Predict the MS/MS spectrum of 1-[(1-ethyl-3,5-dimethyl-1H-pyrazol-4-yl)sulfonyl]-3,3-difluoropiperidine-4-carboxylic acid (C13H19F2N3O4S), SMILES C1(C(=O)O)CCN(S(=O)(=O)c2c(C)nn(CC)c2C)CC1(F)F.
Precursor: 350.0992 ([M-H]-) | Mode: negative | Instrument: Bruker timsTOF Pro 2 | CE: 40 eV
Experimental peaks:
95.062 4 C5H7N2-
123.092 100 C7H11N2-
187.055 86 C7H11N2O2S-
286.103 3 C12H17FN3O2S-
